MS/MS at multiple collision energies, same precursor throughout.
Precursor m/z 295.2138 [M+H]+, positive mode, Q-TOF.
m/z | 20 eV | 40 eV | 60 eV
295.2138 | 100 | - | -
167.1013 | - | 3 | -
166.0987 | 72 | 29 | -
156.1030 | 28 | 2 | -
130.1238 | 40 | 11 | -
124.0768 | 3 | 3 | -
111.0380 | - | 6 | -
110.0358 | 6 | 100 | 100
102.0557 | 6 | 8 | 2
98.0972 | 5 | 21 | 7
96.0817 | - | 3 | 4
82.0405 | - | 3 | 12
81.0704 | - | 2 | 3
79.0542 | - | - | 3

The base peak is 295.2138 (C15H27N4O2+) when the collision energy is low and 110.0358 (C4H4N3O+) when it is high.
- Peak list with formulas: 166.0987 C8H12N3O+, 156.1030 C8H14NO2+, 130.1238 C7H16NO+, 110.0358 C4H4N3O+, 98.0972 C6H12N+, 82.0405 C3H4N3+
- Deduce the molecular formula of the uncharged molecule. C15H26N4O2
- SMILES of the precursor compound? COCC1CCCN(C(=O)Nc2cnn(CC(C)C)c2)C1
